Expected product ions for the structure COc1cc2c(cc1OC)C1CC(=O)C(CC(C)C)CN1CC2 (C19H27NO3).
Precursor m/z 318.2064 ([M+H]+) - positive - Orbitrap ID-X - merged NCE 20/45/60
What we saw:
150.0675,16 160.0883,43
165.0911,45 176.0835,25
190.0865,12 191.1067,56
220.1334,46 318.2063,100
